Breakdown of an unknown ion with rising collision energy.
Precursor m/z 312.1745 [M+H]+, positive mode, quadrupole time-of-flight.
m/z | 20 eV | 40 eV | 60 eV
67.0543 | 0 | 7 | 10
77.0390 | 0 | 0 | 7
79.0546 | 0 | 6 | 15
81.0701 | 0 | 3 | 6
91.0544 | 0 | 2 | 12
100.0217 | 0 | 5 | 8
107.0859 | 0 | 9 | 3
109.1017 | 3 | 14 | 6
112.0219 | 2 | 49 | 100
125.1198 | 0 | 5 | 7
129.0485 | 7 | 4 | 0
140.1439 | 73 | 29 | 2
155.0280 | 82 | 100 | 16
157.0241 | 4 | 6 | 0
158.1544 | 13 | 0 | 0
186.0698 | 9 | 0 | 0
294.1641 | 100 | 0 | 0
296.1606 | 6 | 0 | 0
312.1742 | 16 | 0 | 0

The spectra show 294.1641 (C15H24N3OS+) as the strongest signal at low energy, with 112.0219 (C5H6NS+) taking its place at high energy.
{"formula": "C15H25N3O2S", "smiles": "CN(CC1(O)CCCCCC1)C(=O)NCCc1nccs1", "name": "1-[(1-hydroxycycloheptyl)methyl]-1-methyl-3-[2-(1,3-thiazol-2-yl)ethyl]urea"}
